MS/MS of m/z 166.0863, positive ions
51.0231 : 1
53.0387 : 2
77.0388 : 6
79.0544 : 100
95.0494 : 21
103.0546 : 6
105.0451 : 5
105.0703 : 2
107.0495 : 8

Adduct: [M+H]+
Candidate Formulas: C9H11NO2 (+0.3 ppm)
Formula: C9H11NO2
Fragments: 103.0546 C8H7+; 79.0544 C6H7+; 77.0388 C6H5+
Class: Carboxylic acids and derivatives
Smiles: NC(CC(=O)O)c1ccccc1
Instrument: Orbitrap ID-X
Collision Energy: 60% (normalized)
